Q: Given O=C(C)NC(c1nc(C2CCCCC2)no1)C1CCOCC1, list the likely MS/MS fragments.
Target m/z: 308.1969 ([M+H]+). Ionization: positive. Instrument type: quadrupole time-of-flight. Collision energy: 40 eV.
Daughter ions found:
<pre>
m=97.0658;h=1000 <C6H9O+>
m=114.0921;h=844 <C6H12NO+>
m=125.1080;h=791 <C7H13N2+>
m=84.0813;h=111 <C5H10N+>
m=96.0813;h=91 <C6H10N+>
m=108.0813;h=80 <C7H10N+>
m=79.0547;h=80 <C6H7+>
m=126.0920;h=57 <C7H12NO+>
</pre>
Collision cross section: 175.4
